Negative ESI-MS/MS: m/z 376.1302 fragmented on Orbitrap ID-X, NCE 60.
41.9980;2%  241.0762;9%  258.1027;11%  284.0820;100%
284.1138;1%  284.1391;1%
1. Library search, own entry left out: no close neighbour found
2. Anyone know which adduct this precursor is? [M+HCOO]-
3. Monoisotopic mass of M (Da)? 331.1321
4. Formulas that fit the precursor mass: C20H17N3O2 (-0.2 ppm), C11H19FN7O2P (-0.6 ppm), C14H23Cl2N5 (-3.2 ppm), C13H14FN9O (+4.4 ppm); 28 CHNOPSFCl formulas within 5 ppm
5. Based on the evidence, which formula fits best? C20H17N3O2
6. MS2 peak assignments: 284.0820 C18H10N3O-; 258.1027 C17H12N3-; 241.0762 C17H9N2-
7. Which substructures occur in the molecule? carbamate, benzene ring, pyridine, indole
8. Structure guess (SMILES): CCOC(=O)Nc1cccc(-c2nccc3c2[nH]c2ccccc23)c1
